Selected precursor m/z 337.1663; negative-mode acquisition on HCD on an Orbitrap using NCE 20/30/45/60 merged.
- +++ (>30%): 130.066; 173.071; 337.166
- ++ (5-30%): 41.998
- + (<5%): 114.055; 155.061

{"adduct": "[M-H]-", "formula": "C19H22N4O2", "groups": "amide; alcohol; benzene ring; indole; pyrazole", "smiles": "C1(NC(=O)c2cc3cc(C)ccc3[nH]2)CCCc2c1cnn2CCO"}
